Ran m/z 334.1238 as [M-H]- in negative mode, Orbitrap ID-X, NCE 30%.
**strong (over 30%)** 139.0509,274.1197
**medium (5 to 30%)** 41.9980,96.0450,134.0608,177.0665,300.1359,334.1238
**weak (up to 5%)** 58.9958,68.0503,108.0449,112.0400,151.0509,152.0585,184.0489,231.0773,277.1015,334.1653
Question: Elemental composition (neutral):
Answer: C16H21N3O3S
Question: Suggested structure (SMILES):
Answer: Cc1noc(C)c1C(=O)NCC(c1ccoc1)N1CCSCC1
